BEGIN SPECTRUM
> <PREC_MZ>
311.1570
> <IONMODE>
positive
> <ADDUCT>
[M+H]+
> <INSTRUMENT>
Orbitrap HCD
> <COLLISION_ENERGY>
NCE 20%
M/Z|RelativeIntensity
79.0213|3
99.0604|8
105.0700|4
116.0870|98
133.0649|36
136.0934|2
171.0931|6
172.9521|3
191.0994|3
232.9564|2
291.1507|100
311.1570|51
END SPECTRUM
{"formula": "C16H20F2N2O2", "smiles": "c1cc(CNC(=O)NC2CCC(F)(F)CC2)cc2c1COC2"}
